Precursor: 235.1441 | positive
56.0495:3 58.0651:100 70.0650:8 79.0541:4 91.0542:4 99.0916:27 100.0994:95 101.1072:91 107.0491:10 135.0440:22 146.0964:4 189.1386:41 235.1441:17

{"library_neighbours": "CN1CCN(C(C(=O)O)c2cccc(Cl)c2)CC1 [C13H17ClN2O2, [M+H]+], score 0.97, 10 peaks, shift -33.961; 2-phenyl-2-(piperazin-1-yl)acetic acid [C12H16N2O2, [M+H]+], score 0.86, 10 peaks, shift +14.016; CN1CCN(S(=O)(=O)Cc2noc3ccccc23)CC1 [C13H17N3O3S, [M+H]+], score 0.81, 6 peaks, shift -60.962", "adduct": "[M+H]+", "candidate_formulas": "C13H18N2O2 (0.0 ppm), C6H18N8S (-2.9 ppm), C8H19ClN6 (+3.6 ppm), C10H19FN2O3 (-4.9 ppm)", "formula": "C13H18N2O2", "diagnostic_ions": "91.0542 = benzyl/tropylium", "smiles": "C(=O)(O)C(c1ccccc1)N1CCN(C)CC1", "instrument": "Orbitrap ID-X", "collision_energy": "NCE 30"}
